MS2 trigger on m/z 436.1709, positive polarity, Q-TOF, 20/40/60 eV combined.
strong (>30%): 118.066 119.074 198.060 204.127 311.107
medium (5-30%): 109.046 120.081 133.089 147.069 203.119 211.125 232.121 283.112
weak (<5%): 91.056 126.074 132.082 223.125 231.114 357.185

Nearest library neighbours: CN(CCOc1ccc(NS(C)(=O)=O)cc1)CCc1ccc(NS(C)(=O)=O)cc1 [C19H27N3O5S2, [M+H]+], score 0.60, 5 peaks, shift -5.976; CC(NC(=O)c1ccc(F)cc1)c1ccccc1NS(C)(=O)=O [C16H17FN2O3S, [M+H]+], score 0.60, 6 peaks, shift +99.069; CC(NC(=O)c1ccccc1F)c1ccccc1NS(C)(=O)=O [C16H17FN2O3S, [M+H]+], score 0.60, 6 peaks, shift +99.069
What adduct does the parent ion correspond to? [M+H]+
Which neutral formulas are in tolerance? C21H26FN3O4S (+1.9 ppm), C16H24ClF6N5 (+2.7 ppm), C17H35Cl2NO5S (+5.3 ppm), C11H30ClN9O3S2 (+8.0 ppm), C18H28ClF2N5OS (-8.0 ppm); 175 CHNOPSFCl formulas within 10 ppm
Formula: C21H26FN3O4S
Give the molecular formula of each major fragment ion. 311.107 C14H19N2O4S+; 211.125 C11H16FN2O+; 109.046 C7H6F+
Elucidated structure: CCN(CC(=O)NCc1ccc(F)cc1)C(=O)CN(c1ccccc1C)S(C)(=O)=O
